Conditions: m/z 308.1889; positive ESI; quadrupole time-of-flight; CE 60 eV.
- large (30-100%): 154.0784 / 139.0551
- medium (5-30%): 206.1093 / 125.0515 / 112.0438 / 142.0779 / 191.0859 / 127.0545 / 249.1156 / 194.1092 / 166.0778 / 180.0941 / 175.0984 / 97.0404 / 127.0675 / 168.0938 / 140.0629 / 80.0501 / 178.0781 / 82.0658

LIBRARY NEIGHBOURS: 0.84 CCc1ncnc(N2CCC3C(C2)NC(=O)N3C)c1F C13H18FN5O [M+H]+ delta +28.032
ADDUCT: [M+H]+
CANDIDATE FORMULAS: C14H29NO4S (-0.3 ppm), C15H22FN5O (+2.6 ppm), C14H27ClFN3O (-3.4 ppm); 14 CHNOPSFCl formulas within 10 ppm
FORMULA: C15H22FN5O
GROUPS: urea; piperidine; pyrimidine; aryl fluoride
SMILES: CCc1ncnc(N2CCC3C(C2)NC(=O)N3C(C)C)c1F
